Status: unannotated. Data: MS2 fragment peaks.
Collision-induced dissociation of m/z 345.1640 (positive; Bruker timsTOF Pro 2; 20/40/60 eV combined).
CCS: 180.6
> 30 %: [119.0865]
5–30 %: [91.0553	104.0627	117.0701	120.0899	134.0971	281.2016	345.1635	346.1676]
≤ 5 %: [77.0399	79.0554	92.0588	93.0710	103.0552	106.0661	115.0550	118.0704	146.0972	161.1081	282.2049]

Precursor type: [M+H]+
Which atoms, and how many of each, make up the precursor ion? C19H25N2O2S+
Signature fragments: 91.0553 = benzyl/tropylium; 77.0399 = phenyl
Candidate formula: C19H24N2O2S
Anyone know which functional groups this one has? sulfonamide; benzene ring; pyridine
Can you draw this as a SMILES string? CCc1ccc(CS(=O)(=O)NCC2(c3ccccn3)CCC2)cc1
